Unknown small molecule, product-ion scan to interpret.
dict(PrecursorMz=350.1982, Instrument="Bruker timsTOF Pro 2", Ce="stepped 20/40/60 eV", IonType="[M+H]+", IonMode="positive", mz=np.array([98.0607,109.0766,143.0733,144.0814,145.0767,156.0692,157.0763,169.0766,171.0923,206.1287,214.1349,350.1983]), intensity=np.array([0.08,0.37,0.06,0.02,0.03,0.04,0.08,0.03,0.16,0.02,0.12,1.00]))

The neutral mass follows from [M+H]+ as 350.1982 - 1.0073 = 349.1909 Da.
For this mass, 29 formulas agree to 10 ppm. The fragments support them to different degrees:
C17H24FN5O2 -1.4 ppm, 100%
C20H23N5O +1.9 ppm, 100%
C18H28N3O2P -2.8 ppm, 100%
C17H27N5OS -7.8 ppm, 100%
Coverage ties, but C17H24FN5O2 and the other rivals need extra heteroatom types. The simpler C20H23N5O is right (+1.9 ppm; RDBE 12).
What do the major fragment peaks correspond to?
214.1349 C13H16N3+, loss of C7H8N2O
171.0923 C11H11N2+, loss of C9H13N3O
157.0763 C10H9N2+, loss of C10H15N3O
109.0766 C6H9N2+, loss of C14H15N3O
98.0607 C5H8NO+, loss of C15H16N4
Fragment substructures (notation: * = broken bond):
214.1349 *N1CCN(c2ccnc3ccccc23)CC1
109.0766 *Cn1nc(C)cc1C
Identified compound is 2-(3,5-dimethyl-1H-pyrazol-1-yl)-1-[4-(quinolin-4-yl)piperazin-1-yl]ethan-1-one; C20H23N5O; Cc1cc(C)n(CC(=O)N2CCN(c3ccnc4ccccc34)CC2)n1
